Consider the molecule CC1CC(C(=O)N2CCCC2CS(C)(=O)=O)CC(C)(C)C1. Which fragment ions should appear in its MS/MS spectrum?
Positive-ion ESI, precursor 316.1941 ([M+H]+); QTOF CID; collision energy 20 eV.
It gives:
69.070 6 C5H9+
83.086 5 C6H11+
125.133 65 C9H17+
153.128 6 C10H17O+
164.075 100 C6H14NO2S+
166.071 6
316.195 54 C16H30NO3S+
Collision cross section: 176.6
